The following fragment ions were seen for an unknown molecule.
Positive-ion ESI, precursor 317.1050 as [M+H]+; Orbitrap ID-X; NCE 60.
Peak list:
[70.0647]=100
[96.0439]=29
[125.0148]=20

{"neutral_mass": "316.0979", "precursor_ion": "C17H18ClN2O2+", "diagnostic_ions": "125.0148 = chlorobenzyl; 70.0647 = pyrrolinium (proline/pyrrolidine immonium)", "formula": "C17H17ClN2O2", "rdbe": "10", "groups": "amide; benzene ring; pyridine; pyrrolidine; aryl chloride", "smiles": "c1cc(Cl)ccc1CC(=O)N1CCC(Oc2ccccn2)C1"}
